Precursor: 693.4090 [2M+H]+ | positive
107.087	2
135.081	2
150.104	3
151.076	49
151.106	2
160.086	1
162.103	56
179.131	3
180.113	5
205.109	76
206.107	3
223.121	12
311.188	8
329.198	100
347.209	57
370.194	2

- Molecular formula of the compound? C18H26N4O3
- Top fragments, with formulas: 347.209 C18H27N4O3+; 329.198 C18H25N4O2+; 205.109 C10H13N4O+
- Which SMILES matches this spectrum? CCc1cc(C(=O)NCC2CC(c3nncn3C)CC2O)oc1CC
- Instrument: Bruker timsTOF Pro 2
- CE: 60 eV
- CCS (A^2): 260.1
